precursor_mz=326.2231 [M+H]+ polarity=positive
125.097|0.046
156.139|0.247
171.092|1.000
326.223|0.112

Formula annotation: C20H27N3O. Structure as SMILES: Cc1cccc(-c2[nH]ncc2CN(C)C2C3CCOC3C2(C)C)c1. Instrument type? Bruker timsTOF Pro 2. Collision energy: 20 eV. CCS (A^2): 177.1.
